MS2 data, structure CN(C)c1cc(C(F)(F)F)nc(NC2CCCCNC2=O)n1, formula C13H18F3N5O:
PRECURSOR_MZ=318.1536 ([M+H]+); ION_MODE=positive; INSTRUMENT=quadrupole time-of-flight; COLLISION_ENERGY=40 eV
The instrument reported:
84.081 = 44, 158.053 = 3, 187.079 = 10, 207.086 = 100
Collision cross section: 168.8
